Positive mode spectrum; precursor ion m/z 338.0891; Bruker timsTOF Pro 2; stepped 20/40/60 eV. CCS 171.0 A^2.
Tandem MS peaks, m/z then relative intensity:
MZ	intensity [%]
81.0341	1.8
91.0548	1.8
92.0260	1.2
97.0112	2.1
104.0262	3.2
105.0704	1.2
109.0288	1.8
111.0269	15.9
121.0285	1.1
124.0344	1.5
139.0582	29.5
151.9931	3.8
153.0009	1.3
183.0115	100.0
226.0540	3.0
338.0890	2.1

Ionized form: [M+H]+
Give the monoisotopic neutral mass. 337.0806
Any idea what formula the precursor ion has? C16H20NO3S2+
Exercise: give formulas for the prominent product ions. 183.0115 C8H7O3S+, 151.9931 C7H4O2S+, 139.0582 C8H11S+, 111.0269 C6H7S+, 104.0262 C7H4O+
What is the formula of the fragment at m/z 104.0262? C7H4O+
How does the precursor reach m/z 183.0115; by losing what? C8H13NS
Chemical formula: C16H19NO3S2
DBE: 8
Which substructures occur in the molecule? amide, benzene ring, thiophene
Annotation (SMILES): Cc1ccc(CC(C)NC(=O)c2ccccc2S(C)(=O)=O)s1
Identify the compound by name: 2-methanesulfonyl-N-[1-(5-methylthiophen-2-yl)propan-2-yl]benzamide
